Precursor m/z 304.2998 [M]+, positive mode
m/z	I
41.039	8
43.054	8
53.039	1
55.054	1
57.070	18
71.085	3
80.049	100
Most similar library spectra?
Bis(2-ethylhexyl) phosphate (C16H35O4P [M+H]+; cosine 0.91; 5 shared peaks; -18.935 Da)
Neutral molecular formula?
C21H38N+
Assign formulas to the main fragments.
80.049 C5H6N+, 57.070 C4H9+, 43.054 C3H7+, 41.039 C3H5+
Any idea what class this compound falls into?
Organoheterocyclic compounds > Pyridines and derivatives > Pyridinium derivatives
Q: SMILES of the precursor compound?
CCCCCCCCCCCCCCCC[n+]1ccccc1
Identity:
Cetylpyridinium
Instrument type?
Orbitrap ID-X
CE:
NCE 60%
